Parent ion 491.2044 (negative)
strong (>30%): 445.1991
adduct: [M+HCOO]-
candidate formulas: C16H30N8O5S (+0.5 ppm), C24H26N6O3 (-1.0 ppm), C17H32F2N2O9 (-3.1 ppm), C12H29F2N10O4P (-3.8 ppm); 85 CHNOPSFCl formulas within 5 ppm
formula: C24H26N6O3
fragments: 445.1991 C24H25N6O3-
smiles: COc1cc(OC)cc(C(=O)NCCn2ncc3c(NCCc4ccccc4)ncnc32)c1
instrument: Orbitrap ID-X
collision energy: 15% (normalized)
